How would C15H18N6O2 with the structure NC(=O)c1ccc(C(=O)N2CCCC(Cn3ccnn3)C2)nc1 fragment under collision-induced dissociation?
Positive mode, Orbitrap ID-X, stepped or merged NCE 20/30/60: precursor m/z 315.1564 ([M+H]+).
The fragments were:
Mz 44.0129 Int 195; Mz 78.0334 Int 603; Mz 139.0499 Int 999; Mz 167.0450 Int 504; Mz 203.0926 Int 110; Mz 246.1235 Int 567; Mz 257.1395 Int 400; Mz 315.1559 Int 234
